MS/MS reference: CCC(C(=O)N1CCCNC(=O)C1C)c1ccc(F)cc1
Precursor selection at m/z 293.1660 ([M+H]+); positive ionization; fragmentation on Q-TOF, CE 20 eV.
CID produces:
86.0601:41 101.1077:592 109.0452:180 129.1029:999 137.0767:698 222.1297:531 265.1717:277 293.1664:90
